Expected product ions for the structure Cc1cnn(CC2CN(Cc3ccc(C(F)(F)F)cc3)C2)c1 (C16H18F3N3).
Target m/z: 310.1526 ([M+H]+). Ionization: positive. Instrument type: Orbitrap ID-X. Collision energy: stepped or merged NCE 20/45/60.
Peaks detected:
95.060 (int. 4) C5H7N2+
121.076 (int. 3) C7H9N2+
123.091 (int. 3) C7H11N2+
135.091 (int. 3) C8H11N2+
137.107 (int. 6) C8H13N2+
159.041 (int. 98) C8H6F3+
188.068 (int. 16) C9H9F3N+
310.153 (int. 100) C16H19F3N3+
